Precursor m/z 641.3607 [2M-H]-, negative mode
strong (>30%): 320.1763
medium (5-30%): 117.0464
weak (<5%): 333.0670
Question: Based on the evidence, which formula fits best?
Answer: C20H23N3O
Question: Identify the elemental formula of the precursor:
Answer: C40H45N6O2-
Question: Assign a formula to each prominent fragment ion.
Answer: 320.1763 C20H22N3O-, 117.0464 C7H5N2-
Question: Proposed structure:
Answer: CC(C)c1cccc(C(C)C)c1NC(=O)c1ccc2nccn2c1
Question: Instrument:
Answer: Bruker timsTOF Pro 2
Question: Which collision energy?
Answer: 20/40/60 eV combined
Question: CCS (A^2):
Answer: 249.2
